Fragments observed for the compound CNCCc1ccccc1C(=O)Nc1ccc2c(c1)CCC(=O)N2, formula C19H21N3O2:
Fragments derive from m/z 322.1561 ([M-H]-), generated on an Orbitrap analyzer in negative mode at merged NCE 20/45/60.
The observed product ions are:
161.0714 9 C9H9N2O-
187.0506 47 C10H7N2O2-
279.1130 18 C17H15N2O2-
322.1559 100 C19H20N3O2-
